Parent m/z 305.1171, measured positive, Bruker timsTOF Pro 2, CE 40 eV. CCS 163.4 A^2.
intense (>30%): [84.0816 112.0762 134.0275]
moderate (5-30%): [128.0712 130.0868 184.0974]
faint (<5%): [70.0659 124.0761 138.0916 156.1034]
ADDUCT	[M+H]+
FORMULA	C12H20N2O5S
SMILES	O=C(O)C1CCCN(C(=O)CCN2CCCS2(=O)=O)C1
